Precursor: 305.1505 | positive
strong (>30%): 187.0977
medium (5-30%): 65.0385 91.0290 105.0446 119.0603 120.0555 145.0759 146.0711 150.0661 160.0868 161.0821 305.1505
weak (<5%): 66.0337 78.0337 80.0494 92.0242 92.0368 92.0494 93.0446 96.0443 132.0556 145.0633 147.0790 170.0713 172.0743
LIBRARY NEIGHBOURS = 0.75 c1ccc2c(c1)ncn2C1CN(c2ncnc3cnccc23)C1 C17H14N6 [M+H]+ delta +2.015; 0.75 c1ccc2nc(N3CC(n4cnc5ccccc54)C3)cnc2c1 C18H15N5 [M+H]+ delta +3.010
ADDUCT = [M+H]+
NEUTRAL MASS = 304.1436
FORMULA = C17H16N6
SMILES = Cc1cc2c(N3CC(n4cnc5ccccc54)C3)nccn2n1
INSTRUMENT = Orbitrap ID-X, MSn scans merged into one pseudo-MS2
COLLISION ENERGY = stepped or merged NCE 20/30/40/60
